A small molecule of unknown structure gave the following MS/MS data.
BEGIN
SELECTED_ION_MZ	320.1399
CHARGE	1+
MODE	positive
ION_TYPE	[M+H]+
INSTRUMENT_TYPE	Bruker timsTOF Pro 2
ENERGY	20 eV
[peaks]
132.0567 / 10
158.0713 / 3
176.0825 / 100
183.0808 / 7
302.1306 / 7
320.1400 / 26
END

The [M+H]+ assignment implies a neutral mass of 320.1399 - 1.0073 = 319.1326 Da.
Got 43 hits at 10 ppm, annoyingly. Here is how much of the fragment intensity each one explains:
C19H17N3O2 +1.7 ppm, 100%
C16H18FN3O3 -1.9 ppm, 100%
C17H22NO3P -3.5 ppm, 100%
C18H22ClNO2 -4.0 ppm, 100%
Tie-break: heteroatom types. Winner C19H17N3O2 (+1.7 ppm, RDBE 13); runner-up C16H18FN3O3 needs more element kinds.
The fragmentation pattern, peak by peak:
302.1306 C19H16N3O+, loss of water (H2O)
183.0808 C13H11O+, loss of C6H7N3O
176.0825 C9H10N3O+, loss of C10H8O
132.0567 C7H6N3+, loss of C12H12O2
Fragment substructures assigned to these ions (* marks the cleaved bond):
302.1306 *C(CNc1ccc(C#N)cn1)COc1cccc2ccccc12
183.0808 *CC(*)COc1cccc2ccccc12
176.0825 *CC(O)CNc1ccc(C#N)cn1
132.0567 *CNc1ccc(C#N)cn1
What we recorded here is 6-{[2-hydroxy-3-(naphthalen-1-yloxy)propyl]amino}pyridine-3-carbonitrile, with formula C19H17N3O2 and SMILES N#Cc1ccc(NCC(O)COc2cccc3ccccc23)nc1.
